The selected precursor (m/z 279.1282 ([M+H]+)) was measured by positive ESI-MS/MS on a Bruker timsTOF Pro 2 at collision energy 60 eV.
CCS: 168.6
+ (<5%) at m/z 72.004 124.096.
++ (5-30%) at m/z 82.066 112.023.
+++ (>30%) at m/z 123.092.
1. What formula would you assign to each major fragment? 123.092 C7H11N2+, 112.023 C5H6NS+
2. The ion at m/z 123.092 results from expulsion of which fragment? C6H8N2OS
3. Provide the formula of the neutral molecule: C13H18N4OS
4. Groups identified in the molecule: amide, pyrazole, thiazole
5. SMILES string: Cc1csc(CNC(=O)Cc2c(C)nn(C)c2C)n1
